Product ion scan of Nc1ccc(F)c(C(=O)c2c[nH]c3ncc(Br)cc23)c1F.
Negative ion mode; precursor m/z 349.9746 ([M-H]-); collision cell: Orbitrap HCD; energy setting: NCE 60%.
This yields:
above 30% of base peak: 88.0192 [C6H2N-]; 108.0256 [C6H3FN-]; 128.0318 [C6H4F2N-]
5-30%: 78.9188 [Br-]; 126.0362; 250.0427 [C14H5FN3O-]
below 5%: 220.9359 [C8H2BrN2O-]
